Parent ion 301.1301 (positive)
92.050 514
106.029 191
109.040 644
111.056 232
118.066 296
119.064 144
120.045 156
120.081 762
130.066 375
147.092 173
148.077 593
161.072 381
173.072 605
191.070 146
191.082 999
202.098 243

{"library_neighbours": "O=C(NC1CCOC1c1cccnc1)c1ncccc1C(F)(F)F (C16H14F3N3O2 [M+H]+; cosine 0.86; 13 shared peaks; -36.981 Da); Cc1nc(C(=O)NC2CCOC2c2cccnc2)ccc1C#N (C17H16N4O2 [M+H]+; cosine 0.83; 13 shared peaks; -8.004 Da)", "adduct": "[M+H]+", "formula": "C15H16N4O3", "smiles": "C(=O)(NC1CCOC1c1cccnc1)c1cc(C)nc(O)n1", "name": "2-hydroxy-6-methyl-N-[(2R,3S)-2-(pyridin-3-yl)oxolan-3-yl]pyrimidine-4-carboxamide", "instrument": "Bruker timsTOF Pro 2", "collision_energy": "40 eV", "ccs": "174.8"}
